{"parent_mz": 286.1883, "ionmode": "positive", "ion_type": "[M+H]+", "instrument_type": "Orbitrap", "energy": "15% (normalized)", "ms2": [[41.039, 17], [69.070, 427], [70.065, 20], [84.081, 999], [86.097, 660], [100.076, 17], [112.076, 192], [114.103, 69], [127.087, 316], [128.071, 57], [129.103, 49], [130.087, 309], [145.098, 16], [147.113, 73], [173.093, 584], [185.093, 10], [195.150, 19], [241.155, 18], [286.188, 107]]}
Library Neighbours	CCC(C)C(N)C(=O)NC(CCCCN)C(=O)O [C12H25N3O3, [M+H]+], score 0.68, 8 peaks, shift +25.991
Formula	C12H23N5O3
Fragments	173.093 C7H13N2O3+; 127.087 C6H11N2O+; 86.097 C5H12N+; 84.081 C5H10N+; 69.070 C5H9+
Rdbe	4
Smiles	CC1(CCCNC(=O)NCCCCC(N)C(=O)O)N=N1
Name	DiZPK
